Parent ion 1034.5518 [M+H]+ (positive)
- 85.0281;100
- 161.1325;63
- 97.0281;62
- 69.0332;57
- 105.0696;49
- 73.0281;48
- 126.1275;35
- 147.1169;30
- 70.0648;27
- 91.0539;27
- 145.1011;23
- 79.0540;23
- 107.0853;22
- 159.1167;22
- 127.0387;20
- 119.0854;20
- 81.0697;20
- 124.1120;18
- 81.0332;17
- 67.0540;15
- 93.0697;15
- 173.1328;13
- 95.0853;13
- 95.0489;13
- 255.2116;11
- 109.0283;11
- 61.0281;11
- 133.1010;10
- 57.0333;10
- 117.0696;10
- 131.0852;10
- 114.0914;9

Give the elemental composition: C50H83NO21
Peak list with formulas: 97.0281 C5H5O2+, 85.0281 C4H5O2+, 69.0332 C4H5O+
Notes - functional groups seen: alcohol; secondary amine; glycoside; piperidine; steroid-type tetracycle
Deduced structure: CC1CCC2(NC1)OC1CC3C4CCC5CC(OC6OC(CO)C(OC7OC(CO)C(O)C(OC8OCC(O)C(O)C8O)C7OC7OC(CO)C(O)C(O)C7O)C(O)C6O)CCC5(C)C4CCC3(C)C1C2C
Compound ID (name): Tomatine
MS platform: Orbitrap ID-X
Energy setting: NCE 60%
